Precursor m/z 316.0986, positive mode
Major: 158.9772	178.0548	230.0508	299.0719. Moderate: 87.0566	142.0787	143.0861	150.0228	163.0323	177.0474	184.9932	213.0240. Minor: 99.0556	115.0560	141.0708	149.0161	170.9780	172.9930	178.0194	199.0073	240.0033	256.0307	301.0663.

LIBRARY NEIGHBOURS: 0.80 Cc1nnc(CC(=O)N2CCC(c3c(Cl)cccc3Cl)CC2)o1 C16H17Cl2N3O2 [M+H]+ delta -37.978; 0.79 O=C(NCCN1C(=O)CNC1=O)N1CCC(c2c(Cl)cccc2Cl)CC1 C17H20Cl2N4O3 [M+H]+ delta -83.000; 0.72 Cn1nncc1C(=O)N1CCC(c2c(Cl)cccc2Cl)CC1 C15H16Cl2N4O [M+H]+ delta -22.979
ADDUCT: [M+H]+
FORMULA: C14H19Cl2N3O
FRAGMENTS: 299.0719 C14H17Cl2N2O+, 230.0508 C11H14Cl2N+, 178.0548 C11H11Cl+
RDBE: 6
GROUPS: primary amine; urea; benzene ring; piperidine; aryl chloride
SMILES: NCCNC(=O)N1CCC(c2c(Cl)cccc2Cl)CC1
NAME: N-(2-aminoethyl)-4-(2,6-dichlorophenyl)piperidine-1-carboxamide
INSTRUMENT: Bruker timsTOF Pro 2
COLLISION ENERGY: 40 eV
CCS: 259.3
